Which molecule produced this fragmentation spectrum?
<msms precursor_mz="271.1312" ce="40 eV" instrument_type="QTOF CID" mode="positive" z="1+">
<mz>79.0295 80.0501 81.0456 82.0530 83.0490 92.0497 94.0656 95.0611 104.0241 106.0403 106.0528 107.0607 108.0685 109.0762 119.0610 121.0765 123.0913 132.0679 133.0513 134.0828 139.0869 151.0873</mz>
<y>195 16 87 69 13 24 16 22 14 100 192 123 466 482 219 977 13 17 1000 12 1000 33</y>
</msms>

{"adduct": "[M+H]+", "neutral_mass": "270.1229", "precursor_ion": "C13H15N6O+", "fragments": "139.0869 C7H11N2O+, 133.0513 C6H5N4+, 121.0765 C7H9N2+, 119.0610 C7H7N2+, 109.0762 C6H9N2+, 108.0685 C6H8N2+, 106.0528 C6H6N2+, 79.0295 C4H3N2+", "formula": "C13H14N6O", "rdbe": "10", "groups": "aniline nitrogen, nitrile, imidazole", "smiles": "c1(C2OCCC2CNc2nccnc2C#N)ncc[nH]1"}
